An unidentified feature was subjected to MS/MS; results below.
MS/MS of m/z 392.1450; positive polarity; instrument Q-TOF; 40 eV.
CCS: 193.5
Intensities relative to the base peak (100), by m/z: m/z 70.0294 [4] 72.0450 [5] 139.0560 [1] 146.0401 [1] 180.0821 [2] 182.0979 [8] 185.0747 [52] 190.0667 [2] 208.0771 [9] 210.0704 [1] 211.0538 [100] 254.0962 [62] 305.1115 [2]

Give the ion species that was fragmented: [M+H]+
Chemical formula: C19H22FN3O3S
Canonical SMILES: O=C(Nc1ncc(C2CCOCC2)s1)N1CCOCC1c1ccc(F)cc1
